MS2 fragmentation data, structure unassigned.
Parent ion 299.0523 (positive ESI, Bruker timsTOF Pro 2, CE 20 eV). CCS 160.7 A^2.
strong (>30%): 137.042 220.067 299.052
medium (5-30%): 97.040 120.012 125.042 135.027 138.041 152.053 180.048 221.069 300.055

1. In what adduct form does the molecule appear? [M+H]+
2. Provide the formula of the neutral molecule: C12H14N2O3S2
3. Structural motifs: thioether; benzene ring
4. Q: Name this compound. 3-(methanesulfonylmethyl)-5-{[(3-methylphenyl)sulfanyl]methyl}-1,2,4-oxadiazole
5. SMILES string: Cc1cccc(SCc2nc(CS(C)(=O)=O)no2)c1
